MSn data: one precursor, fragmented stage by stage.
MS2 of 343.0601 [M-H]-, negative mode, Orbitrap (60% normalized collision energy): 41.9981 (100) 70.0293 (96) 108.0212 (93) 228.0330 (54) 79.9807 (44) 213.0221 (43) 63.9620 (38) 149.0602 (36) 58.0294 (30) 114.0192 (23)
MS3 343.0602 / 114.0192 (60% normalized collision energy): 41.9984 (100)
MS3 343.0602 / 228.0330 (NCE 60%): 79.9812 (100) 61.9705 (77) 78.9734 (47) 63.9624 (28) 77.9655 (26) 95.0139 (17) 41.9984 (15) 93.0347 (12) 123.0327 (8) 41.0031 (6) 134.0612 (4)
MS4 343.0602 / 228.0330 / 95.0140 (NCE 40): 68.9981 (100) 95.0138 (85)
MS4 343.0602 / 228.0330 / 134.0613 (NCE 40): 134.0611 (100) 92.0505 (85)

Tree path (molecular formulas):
C13H15N2O7S-, minus C9H11NO4S gives C4H4NO3-
C13H15N2O7S-, minus C4H5NO3 gives C9H10NO4S-
Q: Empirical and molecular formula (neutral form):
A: C13H16N2O7S
Q: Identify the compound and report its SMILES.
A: O=C(N)CC(NS(=O)(=O)c1ccc2c(c1)OCCCO2)C(=O)O
